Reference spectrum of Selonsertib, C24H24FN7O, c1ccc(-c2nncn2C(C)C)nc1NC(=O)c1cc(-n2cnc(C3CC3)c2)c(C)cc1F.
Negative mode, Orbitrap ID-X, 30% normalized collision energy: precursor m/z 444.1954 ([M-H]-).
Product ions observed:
short	195.092 [C13H11N2-]
medium	83.061, 228.088 [C11H10N5O-], 424.187 [C24H22N7O-], 444.194 [C24H23FN7O-]
tall	215.098 [C13H12FN2-]
